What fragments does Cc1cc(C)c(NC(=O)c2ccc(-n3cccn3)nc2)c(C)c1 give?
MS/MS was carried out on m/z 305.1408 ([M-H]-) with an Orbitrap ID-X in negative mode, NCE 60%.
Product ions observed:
mz;RA;ion
160.076;4;
144.056;27;
117.045;10;
67.030;100;C3H3N2-
